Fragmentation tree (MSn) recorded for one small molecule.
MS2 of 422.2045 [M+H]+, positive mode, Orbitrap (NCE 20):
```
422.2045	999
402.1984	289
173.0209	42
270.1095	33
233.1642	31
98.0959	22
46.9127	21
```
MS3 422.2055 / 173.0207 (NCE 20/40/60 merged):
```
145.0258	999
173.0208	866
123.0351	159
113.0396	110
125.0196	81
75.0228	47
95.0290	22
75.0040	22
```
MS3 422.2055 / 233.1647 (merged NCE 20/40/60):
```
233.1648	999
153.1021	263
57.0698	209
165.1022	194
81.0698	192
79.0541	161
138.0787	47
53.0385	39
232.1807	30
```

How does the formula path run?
C22H27F3N3O2+, minus C14H23N3O gives C8H4F3O+
C22H27F3N3O2+, minus C8H6F3NO gives C14H21N2O+
- Composition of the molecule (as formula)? C22H26F3N3O2
- Elucidated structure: CC(C)(C)c1ccc(=O)n(CC2CCN(C(=O)c3ccccc3C(F)(F)F)CC2)n1
